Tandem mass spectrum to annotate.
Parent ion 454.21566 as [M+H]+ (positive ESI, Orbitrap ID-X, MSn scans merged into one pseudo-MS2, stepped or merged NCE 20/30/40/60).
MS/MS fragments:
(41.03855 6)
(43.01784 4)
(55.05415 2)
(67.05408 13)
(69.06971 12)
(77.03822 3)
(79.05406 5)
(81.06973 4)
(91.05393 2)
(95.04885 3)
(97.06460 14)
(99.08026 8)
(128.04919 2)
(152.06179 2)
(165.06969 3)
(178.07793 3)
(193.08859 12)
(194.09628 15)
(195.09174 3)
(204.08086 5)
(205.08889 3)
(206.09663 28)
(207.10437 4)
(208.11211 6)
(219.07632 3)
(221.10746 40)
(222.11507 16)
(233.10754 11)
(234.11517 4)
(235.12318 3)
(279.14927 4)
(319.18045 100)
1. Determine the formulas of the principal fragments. 319.18045 C21H23N2O+, 221.10746 C15H13N2+, 206.09663 C15H12N+
2. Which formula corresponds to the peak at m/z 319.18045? C21H23N2O+
3. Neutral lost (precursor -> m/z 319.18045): C4H9NO2S
4. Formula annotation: C25H31N3O3S
5. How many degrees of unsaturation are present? 12
6. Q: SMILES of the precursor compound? O=S1(=O)CCN(Cc2cc(NCC3CCOCC3)c3[nH]c(-c4ccccc4)cc3c2)CC1
